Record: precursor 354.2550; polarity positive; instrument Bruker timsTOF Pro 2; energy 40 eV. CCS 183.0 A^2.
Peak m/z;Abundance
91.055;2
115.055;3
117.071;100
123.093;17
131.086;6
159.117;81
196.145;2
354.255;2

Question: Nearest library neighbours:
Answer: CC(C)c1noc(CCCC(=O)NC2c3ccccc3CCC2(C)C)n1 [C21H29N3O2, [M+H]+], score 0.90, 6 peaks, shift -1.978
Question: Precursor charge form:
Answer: [M+H]+
Question: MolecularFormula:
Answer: C22H31N3O
Question: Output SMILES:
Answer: Cc1nn(C)c(C)c1CC(C)C(=O)NC1c2ccccc2CCC1(C)C
Question: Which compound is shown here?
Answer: N-(2,2-dimethyl-1,2,3,4-tetrahydronaphthalen-1-yl)-2-methyl-3-(1,3,5-trimethyl-1H-pyrazol-4-yl)propanamide
